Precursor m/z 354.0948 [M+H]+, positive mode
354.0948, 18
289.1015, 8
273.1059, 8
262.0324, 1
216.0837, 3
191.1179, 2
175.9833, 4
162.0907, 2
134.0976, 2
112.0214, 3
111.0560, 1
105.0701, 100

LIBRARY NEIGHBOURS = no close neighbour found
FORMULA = C15H19N3O3S2
PRECURSOR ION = C15H20N3O3S2+
FRAGMENTS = 273.1059 C15H17N2OS+; 175.9833 C5H6NO2S2+; 105.0701 C8H9+
SMILES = Cc1ccc(CN(C)C(=O)NCc2ccc(S(N)(=O)=O)s2)cc1
INSTRUMENT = Bruker timsTOF Pro 2
COLLISION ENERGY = 20 eV
CCS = 180.2
